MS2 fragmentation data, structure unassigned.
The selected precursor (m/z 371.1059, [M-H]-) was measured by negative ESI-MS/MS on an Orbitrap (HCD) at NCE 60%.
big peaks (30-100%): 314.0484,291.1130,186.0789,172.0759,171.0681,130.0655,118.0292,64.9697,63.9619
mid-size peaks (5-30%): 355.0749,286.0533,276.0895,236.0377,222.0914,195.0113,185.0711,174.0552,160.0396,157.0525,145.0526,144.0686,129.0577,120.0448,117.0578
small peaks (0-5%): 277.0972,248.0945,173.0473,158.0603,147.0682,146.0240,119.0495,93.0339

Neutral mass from [M-H]-: 371.1059 + 1.0073 = 372.1132 Da.
5 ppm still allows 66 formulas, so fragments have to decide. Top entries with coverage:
C13H21N6O3PS -0.5 ppm, 80%
C12H17FN8O3S +0.9 ppm, 84%
C14H21ClN6O2S -0.9 ppm, 80%
C19H20N2O4S -3.2 ppm, 97%
C19H20N2O4S is favoured by the fragmentation data (-3.2 ppm; RDBE 11).
Which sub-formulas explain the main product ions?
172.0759 C11H10NO-, loss of C8H9NO3S
130.0655 C9H8N-, loss of C10H11NO4S
118.0292 C7H4NO-, loss of C12H15NO3S
64.9697 HO2S-, loss of C19H18N2O2
63.9619 O2S-, loss of C19H19N2O2
What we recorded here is 4-(3,5-DIMETHYL-1,2-OXAZOL-4-YL)-N-[(4-METHOXYPHENYL)METHYL]BENZENE-1-SULFONAMIDE, with formula C19H20N2O4S and SMILES COc1ccc(CNS(=O)(=O)c2ccc(-c3c(C)noc3C)cc2)cc1.
